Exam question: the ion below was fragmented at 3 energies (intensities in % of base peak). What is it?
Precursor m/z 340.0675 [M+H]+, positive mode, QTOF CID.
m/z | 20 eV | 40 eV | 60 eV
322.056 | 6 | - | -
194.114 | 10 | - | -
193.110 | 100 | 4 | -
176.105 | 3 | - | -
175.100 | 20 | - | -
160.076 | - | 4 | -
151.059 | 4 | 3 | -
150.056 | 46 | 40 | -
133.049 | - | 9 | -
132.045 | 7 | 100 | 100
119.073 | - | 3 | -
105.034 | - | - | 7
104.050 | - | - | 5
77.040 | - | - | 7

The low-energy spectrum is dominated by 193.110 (C11H15NO2+), the high-energy spectrum by 132.045 (C8H6NO+).
- Top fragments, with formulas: 193.110 C11H15NO2+; 175.100 C11H13NO+; 150.056 C8H8NO2+; 132.045 C8H6NO+
- Proposed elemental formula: C15H17NO4S2
- Structural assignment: CCCCN(c1ccccc1C(=O)O)S(=O)(=O)c1ccsc1
